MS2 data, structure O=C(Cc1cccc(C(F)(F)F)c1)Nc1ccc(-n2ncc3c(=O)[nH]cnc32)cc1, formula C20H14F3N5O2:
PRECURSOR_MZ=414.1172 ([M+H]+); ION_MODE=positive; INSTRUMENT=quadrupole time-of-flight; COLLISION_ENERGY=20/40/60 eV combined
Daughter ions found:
146.072  6.8
159.042  29.3
167.031  53.2
173.083  16.5
174.070  7.2
201.077  9.3
228.089  5.6
359.113  17.4
360.104  7.6
387.107  6.4
394.112  42.7
414.119  100.0
CCS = 204.1
